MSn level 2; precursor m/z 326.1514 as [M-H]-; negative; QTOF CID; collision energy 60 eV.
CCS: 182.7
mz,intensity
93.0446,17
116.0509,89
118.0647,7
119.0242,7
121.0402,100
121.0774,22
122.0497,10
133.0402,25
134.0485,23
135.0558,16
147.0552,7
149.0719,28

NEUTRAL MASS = 327.1583
CANDIDATE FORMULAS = C18H21N3O3 (+1.2 ppm), C12H26ClN3O5 (+7.9 ppm), C15H25N3O3S (-9.1 ppm), C13H19F2N7O (-9.9 ppm); 38 CHNOPSFCl formulas within 10 ppm
FORMULA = C18H21N3O3
FRAGMENTS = 149.0719 C8H9N2O-, 135.0558 C7H7N2O-, 134.0485 C7H6N2O-, 133.0402 C7H5N2O-, 121.0774 C7H9N2-, 121.0402 C6H5N2O-, 116.0509 C8H6N-, 93.0446 C5H5N2-
SMILES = O=C(c1c[nH]nc1C1CCOCC1)N1CC(CO)c2ccccc21
